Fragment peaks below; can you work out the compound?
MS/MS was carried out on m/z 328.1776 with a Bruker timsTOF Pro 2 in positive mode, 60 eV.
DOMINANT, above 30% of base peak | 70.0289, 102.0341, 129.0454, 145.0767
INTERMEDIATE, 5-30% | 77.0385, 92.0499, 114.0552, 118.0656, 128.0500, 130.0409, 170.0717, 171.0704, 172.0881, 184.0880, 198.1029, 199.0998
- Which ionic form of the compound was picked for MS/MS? [M+H]+
- Give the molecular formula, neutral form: C17H21N5O2
- What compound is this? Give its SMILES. O=C(N1CCOCC1)N1CCN(c2cnc3ccccc3n2)CC1
